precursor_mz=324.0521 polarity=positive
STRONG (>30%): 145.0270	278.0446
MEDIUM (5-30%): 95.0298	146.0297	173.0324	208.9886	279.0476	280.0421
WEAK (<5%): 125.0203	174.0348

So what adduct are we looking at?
[M+H]+
Exact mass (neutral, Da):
323.0439
Formula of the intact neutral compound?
C12H12F3NO4S
Major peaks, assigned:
278.0446 C11H11F3NO2S+; 208.9886 C7H4F3O2S+; 145.0270 C7H4F3+
functional_groups:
carboxylic acid, sulfonamide, benzene ring, pyrrolidine, trifluoromethyl
Annotated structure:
O=C(O)C1CCCN1S(=O)(=O)c1cccc(C(F)(F)F)c1
Which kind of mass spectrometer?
Bruker timsTOF Pro 2
CE:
20/40/60 eV combined
CCS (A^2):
160.9
